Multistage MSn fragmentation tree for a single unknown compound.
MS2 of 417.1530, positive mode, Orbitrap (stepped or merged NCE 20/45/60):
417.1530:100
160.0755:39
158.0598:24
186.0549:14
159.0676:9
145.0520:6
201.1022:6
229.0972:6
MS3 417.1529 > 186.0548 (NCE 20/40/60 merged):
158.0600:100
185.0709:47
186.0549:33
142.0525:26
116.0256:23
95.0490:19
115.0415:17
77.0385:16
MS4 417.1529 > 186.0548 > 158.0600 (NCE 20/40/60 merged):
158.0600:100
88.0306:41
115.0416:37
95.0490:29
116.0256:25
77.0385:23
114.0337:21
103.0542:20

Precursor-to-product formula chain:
C21H20F3N4O2+ -(C10H12F3N3)-> C11H8NO2+ -(CO)-> C10H8NO+
{"adduct": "[M+H]+", "formula": "C21H19F3N4O2", "smiles": "COc1ccc2nccc(C(=O)N3CCN(c4ccc(C(F)(F)F)cn4)CC3)c2c1"}
